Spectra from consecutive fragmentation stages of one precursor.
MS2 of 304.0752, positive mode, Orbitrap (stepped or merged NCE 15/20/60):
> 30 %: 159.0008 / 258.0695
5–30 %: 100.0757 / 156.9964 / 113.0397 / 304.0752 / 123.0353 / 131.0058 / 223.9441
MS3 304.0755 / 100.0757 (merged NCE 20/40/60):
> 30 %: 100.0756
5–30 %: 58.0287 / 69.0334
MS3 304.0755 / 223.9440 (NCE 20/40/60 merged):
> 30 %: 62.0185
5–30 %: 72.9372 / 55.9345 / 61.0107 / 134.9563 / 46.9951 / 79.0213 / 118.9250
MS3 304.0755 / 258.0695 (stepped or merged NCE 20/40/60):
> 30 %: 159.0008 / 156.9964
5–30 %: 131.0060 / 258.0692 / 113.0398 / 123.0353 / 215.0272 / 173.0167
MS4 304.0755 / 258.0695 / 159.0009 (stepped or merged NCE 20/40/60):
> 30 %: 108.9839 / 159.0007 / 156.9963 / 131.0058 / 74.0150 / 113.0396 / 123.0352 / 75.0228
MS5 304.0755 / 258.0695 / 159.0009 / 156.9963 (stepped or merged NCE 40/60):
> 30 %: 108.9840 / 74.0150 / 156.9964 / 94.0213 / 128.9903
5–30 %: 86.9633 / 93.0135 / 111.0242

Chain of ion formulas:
C13H16ClFNO4+, minus C8H6ClFO3 gives C5H10NO+
C13H16ClFNO4+, minus CH2O2 gives C12H14ClFNO2+, minus C5H9NO gives C7H5ClFO+
ADDUCT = [M+H]+
FORMULA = C13H15ClFNO4
SMILES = CN(CCCC(=O)O)C(=O)COc1ccc(F)cc1Cl
